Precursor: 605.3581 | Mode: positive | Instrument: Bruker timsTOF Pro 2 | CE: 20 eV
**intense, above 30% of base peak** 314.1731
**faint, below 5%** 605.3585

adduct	[2M+Na]+
neutral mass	291.1834
formula	C17H25NO3
